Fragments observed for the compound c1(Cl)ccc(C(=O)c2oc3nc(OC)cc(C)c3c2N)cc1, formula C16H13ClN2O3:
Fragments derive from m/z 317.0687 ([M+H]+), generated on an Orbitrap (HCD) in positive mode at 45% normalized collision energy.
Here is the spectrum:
108.0443 0.03; 138.9945 1.00; 149.0709 0.08; 177.0659 0.38; 205.0610 0.53; 317.0692 0.13
